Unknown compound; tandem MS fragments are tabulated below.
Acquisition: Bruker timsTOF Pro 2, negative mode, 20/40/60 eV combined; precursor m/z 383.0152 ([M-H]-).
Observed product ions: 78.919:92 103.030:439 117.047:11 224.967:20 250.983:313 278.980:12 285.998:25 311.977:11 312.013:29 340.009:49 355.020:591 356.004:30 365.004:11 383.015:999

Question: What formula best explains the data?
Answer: C17H13BrN4O2
Question: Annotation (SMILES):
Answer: N#Cc1ccc(C(=O)N2CCNC(=O)C2c2ccc(Br)cc2)nc1
Question: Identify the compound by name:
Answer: 6-[2-(4-bromophenyl)-3-oxopiperazine-1-carbonyl]pyridine-3-carbonitrile
